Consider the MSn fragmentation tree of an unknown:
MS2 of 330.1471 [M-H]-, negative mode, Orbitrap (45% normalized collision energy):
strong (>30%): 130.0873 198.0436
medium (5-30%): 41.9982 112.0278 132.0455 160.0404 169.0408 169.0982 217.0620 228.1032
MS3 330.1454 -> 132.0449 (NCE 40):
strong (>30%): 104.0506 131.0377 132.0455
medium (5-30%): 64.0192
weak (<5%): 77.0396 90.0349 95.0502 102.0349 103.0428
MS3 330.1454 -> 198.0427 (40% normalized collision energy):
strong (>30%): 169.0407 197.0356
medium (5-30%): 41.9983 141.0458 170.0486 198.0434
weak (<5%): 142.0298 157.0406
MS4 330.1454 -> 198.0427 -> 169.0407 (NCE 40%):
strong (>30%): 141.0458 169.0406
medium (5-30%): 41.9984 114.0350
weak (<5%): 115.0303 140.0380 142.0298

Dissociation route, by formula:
C17H20N3O4- -(C9H14N2O3)-> C8H6NO-
C17H20N3O4- -(C6H14NO2)-> C11H6N2O2- -(CHO)-> C10H5N2O-
formula: C17H21N3O4
smiles: [nH]1c(-c2ccco2)ccc(C(=O)NC(CC(C)C)C(=O)NC)c1=O
